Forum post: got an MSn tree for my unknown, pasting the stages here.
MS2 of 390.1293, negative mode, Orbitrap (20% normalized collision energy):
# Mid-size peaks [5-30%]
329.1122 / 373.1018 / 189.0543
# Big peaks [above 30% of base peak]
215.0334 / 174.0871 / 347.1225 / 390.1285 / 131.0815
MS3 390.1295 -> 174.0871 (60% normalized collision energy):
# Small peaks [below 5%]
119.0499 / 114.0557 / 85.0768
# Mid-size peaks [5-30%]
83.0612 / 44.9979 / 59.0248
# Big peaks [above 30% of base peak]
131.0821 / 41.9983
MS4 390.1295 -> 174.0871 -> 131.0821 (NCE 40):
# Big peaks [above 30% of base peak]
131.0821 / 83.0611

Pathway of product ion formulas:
C18H20N3O7- -(C12H8O4)-> C6H12N3O3- -(CHNO)-> C5H11N2O2-
The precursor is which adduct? [M-H]-. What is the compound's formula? C18H21N3O7. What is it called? EiM07-20341. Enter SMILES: c1cc2c(C)c(CC(=O)NC(CCCNC(N)=O)C(=O)O)c(=O)oc2cc1O.
